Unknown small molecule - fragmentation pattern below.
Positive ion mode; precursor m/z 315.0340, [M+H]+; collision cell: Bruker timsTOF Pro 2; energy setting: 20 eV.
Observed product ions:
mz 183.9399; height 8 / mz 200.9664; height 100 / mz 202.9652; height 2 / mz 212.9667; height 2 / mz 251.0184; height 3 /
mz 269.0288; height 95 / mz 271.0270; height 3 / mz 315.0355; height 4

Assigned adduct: [M+H]+. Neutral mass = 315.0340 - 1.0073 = 314.0267 Da.
Allowing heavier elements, C12H15BrN2O3 fits at +0.4 ppm (RDBE 6).
My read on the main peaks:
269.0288 C11H14BrN2O+, loss of formic acid (or H2O + CO) (CH2O2)
251.0184 C11H12BrN2+, loss of CH4O3
200.9664 C6H6BrN2O+, loss of C6H10O2
183.9399 C6H3BrNO+, loss of C6H13NO2
Cleaved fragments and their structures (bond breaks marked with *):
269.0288 *C(NC(=O)c1ccc(Br)cn1)C(C)CC
200.9664 *NC(=O)c1ccc(Br)cn1
183.9399 *C(=O)c1ccc(Br)cn1
Annotated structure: (2S,3S)-2-[(5-bromopyridin-2-yl)formamido]-3-methylpentanoic acid (C12H15BrN2O3), c1cc(C(=O)NC(C(=O)O)C(C)CC)ncc1Br
